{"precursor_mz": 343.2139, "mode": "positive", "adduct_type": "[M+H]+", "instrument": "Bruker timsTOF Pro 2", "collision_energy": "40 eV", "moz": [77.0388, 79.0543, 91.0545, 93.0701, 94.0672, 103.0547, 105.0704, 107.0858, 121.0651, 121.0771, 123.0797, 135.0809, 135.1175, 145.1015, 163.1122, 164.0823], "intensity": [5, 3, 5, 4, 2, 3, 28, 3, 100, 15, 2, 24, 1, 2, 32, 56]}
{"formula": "C19H26N4O2", "smiles": "CCCOc1cc(C)ccc1CNC(=O)NC1CCc2[nH]ncc2C1"}
